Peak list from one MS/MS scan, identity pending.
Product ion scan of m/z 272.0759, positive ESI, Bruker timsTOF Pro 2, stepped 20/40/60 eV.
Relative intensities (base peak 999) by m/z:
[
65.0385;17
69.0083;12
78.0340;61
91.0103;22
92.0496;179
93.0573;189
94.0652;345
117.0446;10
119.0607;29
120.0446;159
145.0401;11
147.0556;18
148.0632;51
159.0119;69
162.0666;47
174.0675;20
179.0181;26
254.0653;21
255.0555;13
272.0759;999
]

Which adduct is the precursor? [M+H]+
What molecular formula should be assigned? C10H8F3N5O
Identify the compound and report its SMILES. Cc1ccc(C(=O)Nc2nnc(C(F)(F)F)[nH]2)cn1
